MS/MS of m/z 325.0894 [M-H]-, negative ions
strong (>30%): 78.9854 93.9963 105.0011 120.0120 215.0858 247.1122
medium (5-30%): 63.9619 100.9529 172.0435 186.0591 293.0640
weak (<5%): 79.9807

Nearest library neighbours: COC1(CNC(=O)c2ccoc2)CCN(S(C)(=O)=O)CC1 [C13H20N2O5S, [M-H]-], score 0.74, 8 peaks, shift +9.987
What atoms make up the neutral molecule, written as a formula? C11H22N2O5S2
Deduced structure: COC1(CNS(=O)(=O)C2CC2)CCN(S(C)(=O)=O)CC1
MS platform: Orbitrap ID-X
Energy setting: NCE 45%
